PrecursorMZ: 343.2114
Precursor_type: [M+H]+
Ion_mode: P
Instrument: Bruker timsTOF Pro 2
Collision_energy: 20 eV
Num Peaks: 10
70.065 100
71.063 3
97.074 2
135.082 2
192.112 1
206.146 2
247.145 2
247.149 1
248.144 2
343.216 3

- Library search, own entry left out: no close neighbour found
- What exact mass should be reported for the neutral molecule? 342.2056
- Which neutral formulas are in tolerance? C12H31N4O5P (+2.7 ppm), C9H24F2N10O2 (-3.1 ppm), C19H26N4O2 (-4.2 ppm); 32 CHNOPSFCl formulas within 10 ppm
- Proposed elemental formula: C19H26N4O2
- Peaks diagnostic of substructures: 70.065 = pyrrolinium (proline/pyrrolidine immonium)
- Structural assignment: COc1ccc(CNC(=O)N2CCCC2c2c(C)n[nH]c2C)cc1C
